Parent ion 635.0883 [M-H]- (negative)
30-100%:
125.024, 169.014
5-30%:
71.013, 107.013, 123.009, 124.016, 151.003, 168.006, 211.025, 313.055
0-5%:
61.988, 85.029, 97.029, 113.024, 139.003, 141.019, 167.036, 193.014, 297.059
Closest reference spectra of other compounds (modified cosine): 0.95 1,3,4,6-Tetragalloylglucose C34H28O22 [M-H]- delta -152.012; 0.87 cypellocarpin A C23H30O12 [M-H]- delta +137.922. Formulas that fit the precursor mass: C24H22ClFN8O8S (+0.3 ppm), C27H24O18 (-1.1 ppm), C28H13F5N8O5 (+4.2 ppm); 644 CHNOPSFCl formulas within 5 ppm. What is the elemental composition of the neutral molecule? C27H24O18. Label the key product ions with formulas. 169.014 C7H5O5-, 151.003 C7H3O4-, 125.024 C6H5O3-, 124.016 C6H4O3-, 123.009 C6H3O3-. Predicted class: Tannins. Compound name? 1,2,6-Trigalloylglucose. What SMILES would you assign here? O=C(OCC1OC(OC(=O)c2cc(O)c(O)c(O)c2)C(OC(=O)c2cc(O)c(O)c(O)c2)C(O)C1O)c1cc(O)c(O)c(O)c1. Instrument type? Orbitrap ID-X. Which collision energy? NCE 60.
